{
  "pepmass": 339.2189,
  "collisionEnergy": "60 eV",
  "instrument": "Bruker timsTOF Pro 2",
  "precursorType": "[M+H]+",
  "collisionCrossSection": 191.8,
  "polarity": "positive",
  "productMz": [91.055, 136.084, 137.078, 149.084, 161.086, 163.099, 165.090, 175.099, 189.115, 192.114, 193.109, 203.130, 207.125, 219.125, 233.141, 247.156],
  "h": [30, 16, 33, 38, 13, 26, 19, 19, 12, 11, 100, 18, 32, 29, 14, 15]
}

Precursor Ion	C20H27N4O+
Fragments	219.125 C11H15N4O+, 207.125 C10H15N4O+, 193.109 C9H13N4O+, 175.099 C9H11N4+, 165.090 C8H11N3O+, 163.099 C8H11N4+, 149.084 C7H9N4+, 91.055 C7H7+
Diagnostic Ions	91.055 = benzyl/tropylium
Formula	C20H26N4O
Rdbe	10
Groups	aniline nitrogen; benzene ring; piperidine; morpholine; pyrimidine
Smiles	C1CC(Cc2ccccc2)CCN1c1cc(N2CCOCC2)ncn1
